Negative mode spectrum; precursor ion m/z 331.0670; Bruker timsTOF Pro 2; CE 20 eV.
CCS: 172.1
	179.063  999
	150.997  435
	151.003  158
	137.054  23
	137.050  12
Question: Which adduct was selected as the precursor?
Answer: [M-H]-
Question: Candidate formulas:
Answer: C15H13FN4O2S (-0.1 ppm), C7H15ClF2N8OS (-1.0 ppm), C16H14FN2O3P (+5.0 ppm), C15H8N8O2 (-8.3 ppm); 88 CHNOPSFCl formulas within 10 ppm
Question: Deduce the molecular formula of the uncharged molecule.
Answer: C15H13FN4O2S
Question: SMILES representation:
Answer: n1c(CNc2cc(NC(C)=O)ccc2F)noc1-c1ccsc1
Question: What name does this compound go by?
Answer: N-[4-fluoro-3-({[5-(thiophen-3-yl)-1,2,4-oxadiazol-3-yl]methyl}amino)phenyl]acetamide
